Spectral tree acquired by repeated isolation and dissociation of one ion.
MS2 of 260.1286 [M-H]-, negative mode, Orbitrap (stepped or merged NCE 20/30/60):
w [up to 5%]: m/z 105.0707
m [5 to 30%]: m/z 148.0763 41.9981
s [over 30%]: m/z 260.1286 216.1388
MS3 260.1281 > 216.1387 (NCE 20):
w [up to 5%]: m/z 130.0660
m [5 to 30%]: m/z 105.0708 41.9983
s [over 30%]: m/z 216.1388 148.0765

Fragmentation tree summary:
C15H18NO3- -(CO2)-> C14H18NO-
What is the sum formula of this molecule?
C15H19NO3
Structure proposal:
Cc1cc(C)cc(C(=O)N2CCCC(C(=O)O)C2)c1
